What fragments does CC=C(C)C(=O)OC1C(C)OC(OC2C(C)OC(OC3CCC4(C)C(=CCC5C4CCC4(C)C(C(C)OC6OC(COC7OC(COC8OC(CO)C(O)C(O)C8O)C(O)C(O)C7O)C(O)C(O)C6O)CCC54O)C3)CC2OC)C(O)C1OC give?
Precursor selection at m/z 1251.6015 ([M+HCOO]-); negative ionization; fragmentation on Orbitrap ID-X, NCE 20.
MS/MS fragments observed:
{101.0241,71 [C4H5O3-] | 161.0456,52 [C6H9O5-] | 179.0556,100 [C6H11O6-]}
